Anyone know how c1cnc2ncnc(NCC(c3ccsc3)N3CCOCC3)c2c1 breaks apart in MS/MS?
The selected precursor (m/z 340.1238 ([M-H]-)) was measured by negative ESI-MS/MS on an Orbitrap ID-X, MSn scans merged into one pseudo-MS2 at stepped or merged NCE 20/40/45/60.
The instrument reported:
340.124 100 C17H18N5OS-
145.052 48 C7H5N4-
118.041 25
158.059 20 C8H6N4-
91.030 3
64.019 3
